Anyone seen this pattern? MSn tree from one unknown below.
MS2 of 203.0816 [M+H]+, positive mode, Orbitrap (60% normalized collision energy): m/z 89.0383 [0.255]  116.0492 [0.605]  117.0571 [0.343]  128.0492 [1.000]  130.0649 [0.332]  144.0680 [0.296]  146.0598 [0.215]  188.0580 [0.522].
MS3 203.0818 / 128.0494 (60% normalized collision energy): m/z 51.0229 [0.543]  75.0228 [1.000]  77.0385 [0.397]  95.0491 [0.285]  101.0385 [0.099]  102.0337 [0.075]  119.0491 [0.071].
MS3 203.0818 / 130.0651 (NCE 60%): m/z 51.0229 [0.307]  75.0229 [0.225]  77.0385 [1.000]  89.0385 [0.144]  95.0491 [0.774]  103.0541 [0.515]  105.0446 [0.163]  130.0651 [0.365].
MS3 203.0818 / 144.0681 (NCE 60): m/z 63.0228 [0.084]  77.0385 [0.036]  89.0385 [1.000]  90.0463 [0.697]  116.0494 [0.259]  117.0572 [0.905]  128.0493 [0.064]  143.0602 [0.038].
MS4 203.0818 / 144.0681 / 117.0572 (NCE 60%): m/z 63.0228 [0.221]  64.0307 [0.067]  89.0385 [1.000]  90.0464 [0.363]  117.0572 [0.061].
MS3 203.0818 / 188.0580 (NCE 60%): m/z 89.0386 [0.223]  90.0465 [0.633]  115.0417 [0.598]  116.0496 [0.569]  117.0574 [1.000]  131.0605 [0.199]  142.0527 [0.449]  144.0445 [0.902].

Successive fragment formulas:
C11H11N2O2+, minus C2H5NO2 gives C9H6N+
C11H11N2O2+, minus C2H3NO2 gives C9H8N+
C11H11N2O2+, minus C2H3O2 gives C9H8N2+, minus CHN gives C8H7N+
C11H11N2O2+, minus CH3 gives C10H8N2O2+
Formula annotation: C11H10N2O2
Proposed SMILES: c1ccc2c(C(=O)O)cc(NC)nc2c1
